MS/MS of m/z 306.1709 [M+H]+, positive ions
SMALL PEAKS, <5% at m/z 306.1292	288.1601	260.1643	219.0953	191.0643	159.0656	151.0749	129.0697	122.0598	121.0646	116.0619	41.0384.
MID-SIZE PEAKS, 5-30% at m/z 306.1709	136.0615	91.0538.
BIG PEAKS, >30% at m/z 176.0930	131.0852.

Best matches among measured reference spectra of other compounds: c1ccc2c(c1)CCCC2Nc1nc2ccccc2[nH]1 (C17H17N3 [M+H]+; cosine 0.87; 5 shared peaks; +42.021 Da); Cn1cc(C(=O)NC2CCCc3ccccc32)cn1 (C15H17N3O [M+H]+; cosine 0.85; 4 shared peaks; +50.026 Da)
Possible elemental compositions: C14H24FNO5 (-0.7 ppm), C10H20F5N5 (-0.9 ppm), C18H19N5 (-1.4 ppm); 7 CHNOPSFCl formulas within 5 ppm
What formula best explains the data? C18H19N5
Which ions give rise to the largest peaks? 176.0930 C8H10N5+, 136.0615 C5H6N5+, 131.0852 C10H11+, 91.0538 C7H7+, 41.0384 C3H5+
Any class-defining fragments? 136.0615 = protonated adenine; 91.0538 = benzyl/tropylium
Structure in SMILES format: c1ccc2c(c1)CCCC2Nc1ncnc2c1ncn2C1CC1
MS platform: Orbitrap ID-X
Which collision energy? NCE 20/30/60 merged
